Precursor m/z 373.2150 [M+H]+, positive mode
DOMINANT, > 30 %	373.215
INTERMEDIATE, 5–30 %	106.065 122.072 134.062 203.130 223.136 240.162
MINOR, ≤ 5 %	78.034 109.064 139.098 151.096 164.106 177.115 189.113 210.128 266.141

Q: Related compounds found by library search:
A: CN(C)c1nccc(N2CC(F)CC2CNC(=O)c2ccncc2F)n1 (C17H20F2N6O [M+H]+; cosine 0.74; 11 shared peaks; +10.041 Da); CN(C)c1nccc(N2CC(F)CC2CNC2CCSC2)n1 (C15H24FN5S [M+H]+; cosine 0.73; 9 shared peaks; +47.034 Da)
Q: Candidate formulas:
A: C19H25FN6O (+0.9 ppm), C21H28N2O4 (+7.6 ppm), C13H32N4O6S (+9.3 ppm); 56 CHNOPSFCl formulas within 10 ppm
Q: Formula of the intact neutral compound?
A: C19H25FN6O
Q: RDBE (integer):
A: 10
Q: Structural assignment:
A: CC(C(=O)NCC1CC(F)CN1c1ccnc(N(C)C)n1)c1cccnc1
Q: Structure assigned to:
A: N-{[(2S,4S)-1-[2-(dimethylamino)pyrimidin-4-yl]-4-fluoropyrrolidin-2-yl]methyl}-2-(pyridin-3-yl)propanamide
Q: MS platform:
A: Bruker timsTOF Pro 2
Q: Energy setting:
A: 20/40/60 eV combined
Q: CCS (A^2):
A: 178.3
